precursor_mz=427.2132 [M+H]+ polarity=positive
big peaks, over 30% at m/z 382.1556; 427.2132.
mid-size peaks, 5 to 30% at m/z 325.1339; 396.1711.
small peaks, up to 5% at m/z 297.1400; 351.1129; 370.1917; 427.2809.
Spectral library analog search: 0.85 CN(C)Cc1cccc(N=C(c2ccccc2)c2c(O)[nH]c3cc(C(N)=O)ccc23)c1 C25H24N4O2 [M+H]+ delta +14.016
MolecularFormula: C26H26N4O2
Into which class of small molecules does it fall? Indoles and derivatives / Indolecarboxylic acids and derivatives
Which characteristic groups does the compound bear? amide; tertiary amine; benzene ring; indole
Structure, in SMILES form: [nH]1c(O)c(C(=Nc2cccc(CN(C)C)c2)c2ccccc2)c2ccc(C(=O)NC)cc12
Identify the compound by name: MEK inhibitor
Instrument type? Orbitrap ID-X
Energy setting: 20% (normalized)
